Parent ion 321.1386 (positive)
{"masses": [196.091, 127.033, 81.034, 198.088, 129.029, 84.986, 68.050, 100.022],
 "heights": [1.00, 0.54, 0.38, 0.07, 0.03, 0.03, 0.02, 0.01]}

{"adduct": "[M+H]+", "neutral_mass": "320.1307", "formula": "C15H20N4O2S", "precursor_ion": "C15H21N4O2S+", "smiles": "CCCc1nnc(N2CCCC2C(=O)NCc2ccco2)s1", "instrument": "Bruker timsTOF Pro 2", "collision_energy": "40 eV", "ccs": "176.9"}
